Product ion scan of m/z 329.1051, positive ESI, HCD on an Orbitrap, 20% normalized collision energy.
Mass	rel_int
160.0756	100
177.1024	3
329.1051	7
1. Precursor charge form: [M+H]+
2. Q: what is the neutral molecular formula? C18H17ClN2O2
3. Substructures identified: amide; lactam; benzene ring; aryl chloride
4. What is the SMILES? O=C(Cc1ccc(Cl)cc1)NC1CC(=O)N(c2ccccc2)C1
5. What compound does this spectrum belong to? 2-(4-chlorophenyl)-N-(5-oxo-1-phenylpyrrolidin-3-yl)acetamide
